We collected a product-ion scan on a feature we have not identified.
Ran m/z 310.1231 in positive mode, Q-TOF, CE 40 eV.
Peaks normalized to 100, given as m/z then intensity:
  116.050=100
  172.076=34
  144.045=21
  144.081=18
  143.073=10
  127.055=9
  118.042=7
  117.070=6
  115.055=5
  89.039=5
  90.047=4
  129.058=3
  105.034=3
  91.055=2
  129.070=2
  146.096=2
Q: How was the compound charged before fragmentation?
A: [M+H]+
Q: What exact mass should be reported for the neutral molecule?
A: 309.1147
Q: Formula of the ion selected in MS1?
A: C14H20N3O3S+
Q: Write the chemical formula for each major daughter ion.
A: 172.076 C11H10NO+, 144.081 C10H10N+, 144.045 C9H6NO+, 143.073 C10H9N+, 127.055 C10H7+, 116.050 C8H6N+, 90.047 C7H6+, 89.039 C7H5+
Q: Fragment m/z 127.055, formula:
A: C10H7+
Q: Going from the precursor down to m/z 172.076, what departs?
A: C3H10N2O2S
Q: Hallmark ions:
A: 105.034 = benzoyl, 91.055 = benzyl/tropylium
Q: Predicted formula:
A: C14H19N3O3S
Q: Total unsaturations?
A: 7
Q: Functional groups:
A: amide, sulfonamide, benzene ring
Q: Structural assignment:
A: NS(=O)(=O)N(Cc1ccc(C(=O)NC2CC2)cc1)C1CC1
